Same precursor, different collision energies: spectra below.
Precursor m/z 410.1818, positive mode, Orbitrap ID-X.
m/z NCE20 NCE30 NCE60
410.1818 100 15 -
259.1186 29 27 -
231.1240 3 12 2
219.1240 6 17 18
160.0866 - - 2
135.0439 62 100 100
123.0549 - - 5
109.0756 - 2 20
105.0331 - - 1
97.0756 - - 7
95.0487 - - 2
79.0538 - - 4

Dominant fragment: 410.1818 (C21H24N5O4+) at low energy, 135.0439 (C8H7O2+) at high energy.
ADDUCT	[M+H]+
FRAGMENTS	259.1186 C13H15N4O2+, 231.1240 C12H15N4O+, 219.1240 C11H15N4O+, 135.0439 C8H7O2+, 109.0756 C6H9N2+
FORMULA	C21H23N5O4
SMILES	Cc1cc(C)n(-c2nc(C)c(C)c(=O)n2CC(=O)NCc2ccc3c(c2)OCO3)n1
